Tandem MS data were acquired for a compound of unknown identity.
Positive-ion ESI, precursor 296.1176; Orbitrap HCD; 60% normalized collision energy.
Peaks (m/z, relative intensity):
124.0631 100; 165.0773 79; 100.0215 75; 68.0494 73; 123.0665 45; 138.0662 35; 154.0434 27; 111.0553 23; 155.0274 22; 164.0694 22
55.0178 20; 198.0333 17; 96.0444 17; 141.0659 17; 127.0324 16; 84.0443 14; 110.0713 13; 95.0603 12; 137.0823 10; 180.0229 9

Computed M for [M+H]+: 296.1176 - 1.0073 = 295.1103
5 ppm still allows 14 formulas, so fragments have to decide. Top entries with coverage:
C12H17N5O2S +0.1 ppm, 100%
C11H19ClFN3O3 +1.4 ppm, 57%
C9H15F2N5O4 +3.8 ppm, 64%
C9H18FN5O3S -3.8 ppm, 80%
C7H12F3N9O -4.6 ppm, 72%
The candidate C12H17N5O2S wins on explained fragment intensity; error +0.1 ppm, RDBE 7.
Main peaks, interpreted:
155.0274 C6H7N2OS+, loss of C6H11N3O
154.0434 C6H8N3S+, loss of C6H10N2O2
138.0662 C6H8N3O+, loss of C6H10N2OS
127.0324 C5H7N2S+, loss of C7H11N3O2
124.0631 C6H8N2O+, loss of C6H10N3OS
111.0553 C5H7N2O+, loss of C7H11N3OS
55.0178 C3H3O+, loss of C9H15N5OS
Product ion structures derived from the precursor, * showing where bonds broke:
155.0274 *c1nc(C(C)(C)OC)ns1
154.0434 *CNc1nc(C(*)(C)C)ns1
138.0662 *NCc1nc(C)cc(=O)[nH]1
127.0324 *c1nc(C(*)(C)C)ns1
The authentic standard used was 2-({[3-(2-methoxypropan-2-yl)-1,2,4-thiadiazol-5-yl]amino}methyl)-6-methyl-3,4-dihydropyrimidin-4-one, C12H17N5O2S, SMILES COC(C)(C)c1nsc(NCc2nc(C)cc(=O)[nH]2)n1.
